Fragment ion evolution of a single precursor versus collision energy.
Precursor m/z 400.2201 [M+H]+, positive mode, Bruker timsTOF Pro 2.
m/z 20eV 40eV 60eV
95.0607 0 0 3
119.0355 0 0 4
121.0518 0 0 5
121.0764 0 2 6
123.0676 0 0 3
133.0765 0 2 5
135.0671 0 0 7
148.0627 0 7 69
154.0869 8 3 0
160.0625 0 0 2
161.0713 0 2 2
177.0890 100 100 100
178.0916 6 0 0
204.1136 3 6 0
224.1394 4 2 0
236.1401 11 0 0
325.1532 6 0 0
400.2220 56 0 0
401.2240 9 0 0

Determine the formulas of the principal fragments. 236.1401 C12H18N3O2+, 177.0890 C7H9N6+, 148.0627 C6H6N5+. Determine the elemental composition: C18H25N9O2. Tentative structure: COCCN1C(=O)CC(CNc2nc(N)c3cnn(C)c3n2)C1c1cnn(C)c1.
